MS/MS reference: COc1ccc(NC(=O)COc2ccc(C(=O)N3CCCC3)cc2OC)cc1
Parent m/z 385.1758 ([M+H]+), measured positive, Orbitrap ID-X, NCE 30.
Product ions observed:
98.0597 100 C5H8NO+
136.0754 76 C8H10NO+
222.1126 65 C12H16NO3+
234.1127 54 C13H16NO3+
385.1768 28 C21H25N2O5+
151.0387 27 C8H7O3+
165.0783 26 C9H11NO2+
202.0863 26 C12H12NO2+
121.0645 21 C8H9O+
135.0438 20 C8H7O2+
314.1030 18 C17H16NO5+
165.0545 15 C9H9O3+
55.0540 13 C4H7+
137.0594 12 C8H9O2+
164.0704 9 C9H10NO2+
262.1080 9 C14H16NO4+
204.1020 7 C12H14NO2+
220.0970 6 C12H14NO3+
191.0337 6 C10H7O4+
206.1179 5 C12H16NO2+
